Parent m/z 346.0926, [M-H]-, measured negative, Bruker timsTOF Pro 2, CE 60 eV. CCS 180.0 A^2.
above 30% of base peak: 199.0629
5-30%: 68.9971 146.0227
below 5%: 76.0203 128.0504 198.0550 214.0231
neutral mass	347.0994
formula	C16H12F3N5O
smiles	Cc1ccc(-c2nnc(NC(=O)c3ccc(C(F)(F)F)nc3)[nH]2)cc1
